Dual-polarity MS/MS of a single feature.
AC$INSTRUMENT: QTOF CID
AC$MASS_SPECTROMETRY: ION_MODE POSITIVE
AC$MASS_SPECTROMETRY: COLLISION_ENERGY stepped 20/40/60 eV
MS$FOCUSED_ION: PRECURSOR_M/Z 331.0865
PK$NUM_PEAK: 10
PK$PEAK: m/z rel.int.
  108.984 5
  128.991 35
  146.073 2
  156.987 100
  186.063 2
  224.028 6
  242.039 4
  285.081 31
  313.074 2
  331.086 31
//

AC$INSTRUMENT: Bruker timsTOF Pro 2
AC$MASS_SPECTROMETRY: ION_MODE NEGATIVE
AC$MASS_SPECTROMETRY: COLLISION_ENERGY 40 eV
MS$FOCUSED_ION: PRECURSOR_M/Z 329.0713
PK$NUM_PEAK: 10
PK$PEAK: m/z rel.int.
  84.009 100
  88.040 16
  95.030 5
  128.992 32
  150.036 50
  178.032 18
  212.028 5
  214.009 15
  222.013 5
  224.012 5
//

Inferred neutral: 330.0792 from 331.0865 as [M+H]+; 330.0786 from 329.0713 as [M-H]-
FORMULA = C14H16ClFN2O4
FRAGMENTS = from the [M+H]+ precursor, 285.081 C13H15ClFN2O2+, 224.028 C11H8ClFNO+, 156.987 C7H3ClFO+, 128.991 C6H3ClF+, 108.984 C6H2Cl+
SMILES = c1(C(=O)N2CC(O)C(N(C)CC(=O)O)C2)cccc(F)c1Cl
